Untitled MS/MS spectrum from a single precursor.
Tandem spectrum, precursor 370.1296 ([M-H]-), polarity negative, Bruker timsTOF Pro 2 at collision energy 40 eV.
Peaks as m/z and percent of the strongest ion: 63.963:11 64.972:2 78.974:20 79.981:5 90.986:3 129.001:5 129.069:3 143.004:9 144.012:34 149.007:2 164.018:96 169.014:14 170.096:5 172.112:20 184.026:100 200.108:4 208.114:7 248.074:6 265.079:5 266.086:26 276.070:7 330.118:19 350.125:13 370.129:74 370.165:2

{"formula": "C18H23F2NO3S", "smiles": "O=S(=O)(CC1CC(F)(F)C1)NC1c2ccccc2CC12CCOCC2", "name": "1-(3,3-difluorocyclobutyl)-N-{1,3-dihydrospiro[indene-2,4'-oxan]-3-yl}methanesulfonamide"}
